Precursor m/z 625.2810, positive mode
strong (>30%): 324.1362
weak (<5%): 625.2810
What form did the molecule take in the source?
[2M+Na]+
Monoisotopic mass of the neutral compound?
301.1460
Which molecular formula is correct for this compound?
C13H23N3O3S
Note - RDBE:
4
Instrument:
Bruker timsTOF Pro 2
Which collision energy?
20 eV
CCS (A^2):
255.5
